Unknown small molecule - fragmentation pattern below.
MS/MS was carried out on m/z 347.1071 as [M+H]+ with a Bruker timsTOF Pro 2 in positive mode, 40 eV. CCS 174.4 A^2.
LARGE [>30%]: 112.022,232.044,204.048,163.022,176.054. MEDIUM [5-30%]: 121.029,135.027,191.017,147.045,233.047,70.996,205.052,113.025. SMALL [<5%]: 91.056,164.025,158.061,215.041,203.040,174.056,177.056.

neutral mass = 346.0987
precursor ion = C17H19N2O4S+
fragments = 232.044 C12H10NO2S+; 204.048 C11H10NOS+; 176.054 C10H10NS+; 158.061 C10H8NO+; 147.045 C9H7O2+; 121.029 C7H5O2+; 112.022 C5H6NS+; 91.056 C7H7+
formula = C17H18N2O4S
rdbe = 10
groups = carboxylic acid, amide, benzene ring, pyrrolidine, thiazole
name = (2R)-1-{3-[(2-methyl-1,3-thiazol-4-yl)methoxy]benzoyl}pyrrolidine-2-carboxylic acid
smiles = Cc1nc(COc2cccc(C(=O)N3CCCC3C(=O)O)c2)cs1
